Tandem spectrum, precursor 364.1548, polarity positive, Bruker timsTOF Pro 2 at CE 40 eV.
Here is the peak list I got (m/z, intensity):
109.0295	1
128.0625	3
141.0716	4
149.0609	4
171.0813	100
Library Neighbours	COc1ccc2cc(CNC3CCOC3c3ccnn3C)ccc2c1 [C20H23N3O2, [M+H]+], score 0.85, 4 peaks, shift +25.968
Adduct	[M+H]+
Candidate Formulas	C22H21NO4 (+1.3 ppm), C14H22F5NO4 (+1.7 ppm), C11H27Cl2N5O4 (+9.7 ppm); 78 CHNOPSFCl formulas within 10 ppm
Formula	C22H21NO4
Fragments	171.0813 C12H11O+; 149.0609 C9H9O2+; 141.0716 C11H9+
Smiles	COc1ccc2cc(CNC(=O)C3Oc4ccccc4OC3C)ccc2c1
